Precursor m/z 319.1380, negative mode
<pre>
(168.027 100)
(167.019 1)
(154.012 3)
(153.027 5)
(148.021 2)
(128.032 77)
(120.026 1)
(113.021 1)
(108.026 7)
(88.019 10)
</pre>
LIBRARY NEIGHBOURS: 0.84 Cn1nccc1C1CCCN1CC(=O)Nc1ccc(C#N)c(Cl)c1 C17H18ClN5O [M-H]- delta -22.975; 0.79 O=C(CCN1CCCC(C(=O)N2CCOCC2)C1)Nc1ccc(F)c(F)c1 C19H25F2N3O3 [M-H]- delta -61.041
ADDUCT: [M-H]-
CANDIDATE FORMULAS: C16H18F2N4O (+1.3 ppm), C15H23ClF2N2O (-4.4 ppm), C16H21FN4S (-5.7 ppm), C9H15F3N10 (+6.1 ppm), C15H26Cl2N2O (+9.6 ppm); 38 CHNOPSFCl formulas within 10 ppm
FORMULA: C16H18F2N4O
GROUPS: amide, tertiary amine, benzene ring, pyrrolidine, pyrazole, aryl fluoride
SMILES: c1cc(NC(=O)CN2CCCC2c2ccnn2C)cc(F)c1F
INSTRUMENT: Bruker timsTOF Pro 2
COLLISION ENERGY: 60 eV
CCS: 174.3
